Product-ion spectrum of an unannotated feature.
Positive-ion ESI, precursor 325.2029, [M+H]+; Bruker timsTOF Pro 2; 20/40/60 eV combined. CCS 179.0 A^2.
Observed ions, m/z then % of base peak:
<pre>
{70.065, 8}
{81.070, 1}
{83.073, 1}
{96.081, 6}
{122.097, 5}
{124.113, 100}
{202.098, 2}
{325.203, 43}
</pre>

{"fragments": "124.113 C8H14N+, 96.081 C6H10N+, 70.065 C4H8N+", "formula": "C19H24N4O", "rdbe": "10", "groups": "methoxy; tertiary amine; aniline nitrogen; benzene ring; piperidine; pyrrolidine; pyrimidine", "smiles": "C1(Nc2nccc(-c3ccc(OC)cc3)n2)CCN2CCCC2C1"}
